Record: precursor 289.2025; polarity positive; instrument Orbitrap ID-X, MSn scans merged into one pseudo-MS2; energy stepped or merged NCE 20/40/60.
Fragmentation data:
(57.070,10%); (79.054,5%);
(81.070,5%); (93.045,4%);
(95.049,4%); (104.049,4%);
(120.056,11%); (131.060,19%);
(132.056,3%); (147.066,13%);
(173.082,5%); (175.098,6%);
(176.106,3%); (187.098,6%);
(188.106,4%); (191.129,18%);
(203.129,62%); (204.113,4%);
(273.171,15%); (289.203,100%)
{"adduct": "[M+H]+", "candidate_formulas": "C16H24N4O (+0.7 ppm), C16H32S2 (+2.4 ppm), C13H25FN4O2 (-3.2 ppm)", "formula": "C16H24N4O", "fragments": "273.171 C15H21N4O+, 203.129 C11H15N4+, 191.129 C10H15N4+, 147.066 C7H7N4+, 120.056 C6H6N3+", "smiles": "CC(C)(C)c1cc2c(N3CCC(CO)CC3)nccn2n1"}
